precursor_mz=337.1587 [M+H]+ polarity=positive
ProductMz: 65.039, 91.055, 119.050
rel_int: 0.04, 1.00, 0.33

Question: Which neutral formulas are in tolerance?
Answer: C17H24N2O3S (+2.0 ppm), C9H20F4N6O3 (-5.6 ppm), C9H23ClF2N6O3 (+7.7 ppm); 50 CHNOPSFCl formulas within 10 ppm
Question: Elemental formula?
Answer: C17H24N2O3S
Question: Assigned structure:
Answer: c1(C)ccccc1C(=O)N1CCC(N2CCS(=O)(=O)CC2)CC1
Question: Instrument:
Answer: Bruker timsTOF Pro 2
Question: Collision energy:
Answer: 60 eV
Question: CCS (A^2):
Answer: 180.5
